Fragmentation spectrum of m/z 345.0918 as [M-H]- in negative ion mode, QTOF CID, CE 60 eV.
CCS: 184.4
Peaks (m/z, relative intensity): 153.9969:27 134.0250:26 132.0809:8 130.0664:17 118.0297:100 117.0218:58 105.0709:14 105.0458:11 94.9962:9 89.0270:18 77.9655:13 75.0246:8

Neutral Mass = 346.0987
Precursor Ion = C17H17N2O4S-
Fragments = 153.9969 C6H4NO2S-; 118.0297 C7H4NO-; 117.0218 C7H3NO-
Formula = C17H18N2O4S
Rdbe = 10
Groups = methoxy, sulfonamide, carbamate, benzene ring
Smiles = COC(=O)Nc1ccc(S(=O)(=O)NCC2Cc3ccccc32)cc1
